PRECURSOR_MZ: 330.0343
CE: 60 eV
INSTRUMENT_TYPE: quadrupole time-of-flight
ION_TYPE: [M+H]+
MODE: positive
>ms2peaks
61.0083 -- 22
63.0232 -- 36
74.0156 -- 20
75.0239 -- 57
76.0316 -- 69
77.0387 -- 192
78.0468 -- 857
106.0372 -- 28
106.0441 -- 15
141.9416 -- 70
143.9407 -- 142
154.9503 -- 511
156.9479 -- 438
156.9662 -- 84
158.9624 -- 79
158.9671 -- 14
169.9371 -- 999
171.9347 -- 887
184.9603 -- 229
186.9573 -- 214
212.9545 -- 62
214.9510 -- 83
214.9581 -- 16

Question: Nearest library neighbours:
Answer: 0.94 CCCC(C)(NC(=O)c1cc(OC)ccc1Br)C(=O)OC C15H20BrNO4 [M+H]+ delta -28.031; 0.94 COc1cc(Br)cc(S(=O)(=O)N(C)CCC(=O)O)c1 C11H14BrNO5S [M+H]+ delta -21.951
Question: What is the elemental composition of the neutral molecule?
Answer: C13H16BrNO4
Question: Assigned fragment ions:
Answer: 184.9603 C7H6BrO+, 169.9371 C6H3BrO+, 156.9662 C6H6Br+, 154.9503 C6H4Br+, 141.9416 C5H3Br+, 78.0468 C6H6+, 77.0387 C6H5+, 76.0316 C6H4+
Question: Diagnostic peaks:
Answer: 77.0387 = phenyl
Question: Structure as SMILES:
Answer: COc1ccc(Br)c(C(=O)NC(C(=O)O)C(C)C)c1
